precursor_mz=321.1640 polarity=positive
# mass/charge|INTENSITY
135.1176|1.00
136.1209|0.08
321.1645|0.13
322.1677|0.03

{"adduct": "[M+H]+", "formula": "C17H24N2O2S", "smiles": "Cc1cc(NC(=O)C(C)SC23CC4CC(CC(C4)C2)C3)no1", "name": "2-(adamantan-1-ylsulfanyl)-N-(5-methyl-1,2-oxazol-3-yl)propanamide", "instrument": "Bruker timsTOF Pro 2", "collision_energy": "20 eV", "ccs": "178.6"}
